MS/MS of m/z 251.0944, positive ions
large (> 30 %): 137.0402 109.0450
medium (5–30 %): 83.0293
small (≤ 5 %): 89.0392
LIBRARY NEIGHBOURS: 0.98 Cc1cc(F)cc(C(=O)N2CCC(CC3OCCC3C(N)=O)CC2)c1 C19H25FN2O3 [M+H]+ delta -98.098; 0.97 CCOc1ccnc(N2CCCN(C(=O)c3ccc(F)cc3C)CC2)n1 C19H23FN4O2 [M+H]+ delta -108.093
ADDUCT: [M+H]+
FORMULA: C11H11FN4O2
FRAGMENTS: 137.0402 C8H6FO+, 109.0450 C7H6F+
SMILES: COc1nc(NC(=O)c2cc(C)cc(F)c2)n[nH]1
INSTRUMENT: Bruker timsTOF Pro 2
COLLISION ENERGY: 40 eV
CCS: 154.0
